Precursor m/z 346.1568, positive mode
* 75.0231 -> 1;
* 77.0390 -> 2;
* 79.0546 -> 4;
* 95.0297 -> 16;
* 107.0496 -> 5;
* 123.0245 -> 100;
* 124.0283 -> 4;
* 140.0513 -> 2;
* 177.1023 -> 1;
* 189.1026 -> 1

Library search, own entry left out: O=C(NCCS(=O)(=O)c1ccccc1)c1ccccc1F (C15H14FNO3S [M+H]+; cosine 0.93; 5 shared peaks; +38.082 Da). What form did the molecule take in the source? [M+H]+. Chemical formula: C18H20FN3O3. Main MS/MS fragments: 123.0245 C7H4FO+, 107.0496 C7H7O+, 95.0297 C6H4F+, 79.0546 C6H7+. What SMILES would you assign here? O=C(NCC1CC(c2nc(C3CC3)no2)CC1O)c1ccc(F)cc1. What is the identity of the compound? N-{[(1R,2R,4S)-4-(3-cyclopropyl-1,2,4-oxadiazol-5-yl)-2-hydroxycyclopentyl]methyl}-4-fluorobenzamide. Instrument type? Bruker timsTOF Pro 2. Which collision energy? 40 eV. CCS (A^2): 181.7.
